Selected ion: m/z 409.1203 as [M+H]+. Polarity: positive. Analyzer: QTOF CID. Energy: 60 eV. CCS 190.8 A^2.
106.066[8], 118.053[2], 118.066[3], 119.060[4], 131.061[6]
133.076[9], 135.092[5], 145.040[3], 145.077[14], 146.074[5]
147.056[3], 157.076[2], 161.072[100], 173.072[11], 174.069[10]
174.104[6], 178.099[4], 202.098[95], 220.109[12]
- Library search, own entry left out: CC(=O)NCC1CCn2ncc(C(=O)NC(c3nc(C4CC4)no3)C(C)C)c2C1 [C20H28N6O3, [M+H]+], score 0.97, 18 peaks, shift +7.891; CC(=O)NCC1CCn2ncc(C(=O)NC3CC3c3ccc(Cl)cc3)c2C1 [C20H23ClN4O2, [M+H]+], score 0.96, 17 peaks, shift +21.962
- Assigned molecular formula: C19H22Cl2N4O2
- Propose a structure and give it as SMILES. CC(=O)NCC1CCn2ncc(C(=O)NCCc3ccc(Cl)cc3Cl)c2C1
- Which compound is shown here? N-[2-(2,4-dichlorophenyl)ethyl]-5-(acetamidomethyl)-4H,5H,6H,7H-pyrazolo[1,5-a]pyridine-3-carboxamide
